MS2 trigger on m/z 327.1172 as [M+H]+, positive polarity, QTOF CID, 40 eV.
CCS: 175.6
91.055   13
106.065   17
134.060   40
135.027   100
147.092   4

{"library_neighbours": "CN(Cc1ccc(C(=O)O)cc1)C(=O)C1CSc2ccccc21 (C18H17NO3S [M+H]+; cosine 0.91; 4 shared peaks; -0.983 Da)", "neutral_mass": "326.1089", "formula": "C18H18N2O2S", "fragments": "147.092 C9H11N2+; 135.027 C8H7S+; 134.060 C8H8NO+; 106.065 C7H8N+; 91.055 C7H7+", "diagnostic_ions": "91.055 = benzyl/tropylium", "smiles": "CNC(=O)Cc1ccccc1NC(=O)C1CSc2ccccc21"}
